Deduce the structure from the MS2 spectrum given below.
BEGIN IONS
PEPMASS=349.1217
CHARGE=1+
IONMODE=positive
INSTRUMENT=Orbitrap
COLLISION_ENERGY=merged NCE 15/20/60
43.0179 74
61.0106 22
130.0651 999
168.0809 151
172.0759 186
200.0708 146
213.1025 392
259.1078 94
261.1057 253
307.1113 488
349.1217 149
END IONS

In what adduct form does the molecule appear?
[M+H]+
What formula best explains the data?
C17H20N2O4S
Ontology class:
Carboxylic acids and derivatives / Amino acids, peptides, and analogues
Resolved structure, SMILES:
CSCCC(NC(=O)Cn1cc(C(C)=O)c2ccccc21)C(=O)O
Identified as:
EiM08-11071
